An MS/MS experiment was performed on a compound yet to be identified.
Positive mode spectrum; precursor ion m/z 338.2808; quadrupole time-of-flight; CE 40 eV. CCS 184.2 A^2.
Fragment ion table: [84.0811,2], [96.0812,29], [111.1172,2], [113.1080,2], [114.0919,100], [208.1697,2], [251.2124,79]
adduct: [M+H]+
neutral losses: C4H9NO (morpholine) to 251.2124
formula: C19H35N3O2
rdbe: 4
groups: amide, tertiary amine, morpholine, pyrrolidine
smiles: CC(CC1CCCC1)C(=O)NC1CCN(CCN2CCOCC2)C1
